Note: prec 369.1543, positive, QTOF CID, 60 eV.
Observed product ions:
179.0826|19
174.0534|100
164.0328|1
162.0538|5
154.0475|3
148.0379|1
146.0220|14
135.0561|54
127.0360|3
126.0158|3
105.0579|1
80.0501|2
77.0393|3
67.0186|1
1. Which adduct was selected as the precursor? [M+H]+
2. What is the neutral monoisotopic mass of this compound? 368.1460
3. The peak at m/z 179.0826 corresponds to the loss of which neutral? C8H9F3N2
4. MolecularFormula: C17H19F3N4O2
5. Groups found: amide; pyridine; pyrazole; trifluoromethyl
6. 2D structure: CC1Cc2c(C(=O)NCCc3ccc(C(F)(F)F)cn3)n[nH]c2C(C)O1
